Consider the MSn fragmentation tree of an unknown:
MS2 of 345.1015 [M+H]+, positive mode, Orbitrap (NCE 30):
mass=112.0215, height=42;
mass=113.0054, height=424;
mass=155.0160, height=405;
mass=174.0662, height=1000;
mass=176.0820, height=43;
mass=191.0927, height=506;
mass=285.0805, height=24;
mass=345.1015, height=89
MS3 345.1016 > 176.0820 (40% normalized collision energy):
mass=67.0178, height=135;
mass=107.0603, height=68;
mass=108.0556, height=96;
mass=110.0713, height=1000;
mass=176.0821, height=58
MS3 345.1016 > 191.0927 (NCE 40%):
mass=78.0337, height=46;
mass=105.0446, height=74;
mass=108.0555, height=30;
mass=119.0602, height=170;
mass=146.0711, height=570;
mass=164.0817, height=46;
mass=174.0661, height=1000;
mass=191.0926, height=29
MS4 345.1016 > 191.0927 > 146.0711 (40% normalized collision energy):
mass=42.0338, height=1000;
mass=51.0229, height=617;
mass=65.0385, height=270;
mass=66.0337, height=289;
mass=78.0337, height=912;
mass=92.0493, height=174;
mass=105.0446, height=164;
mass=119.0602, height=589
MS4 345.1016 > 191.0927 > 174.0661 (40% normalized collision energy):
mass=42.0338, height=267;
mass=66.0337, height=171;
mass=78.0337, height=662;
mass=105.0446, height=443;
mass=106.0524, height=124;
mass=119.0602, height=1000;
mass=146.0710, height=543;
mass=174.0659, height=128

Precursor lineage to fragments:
C16H17N4O3S+ -(C7H7NO2S)-> C9H10N3O+
C16H17N4O3S+ -(C7H6O2S)-> C9H11N4O+ -(CH3NO)-> C8H8N3+
C16H17N4O3S+ -(C7H6O2S)-> C9H11N4O+ -(H3N)-> C9H8N3O+
formula	C16H16N4O3S
smiles	Cc1cc2ncc(C(=O)NC(CC(=O)O)c3cccs3)c(C)n2n1
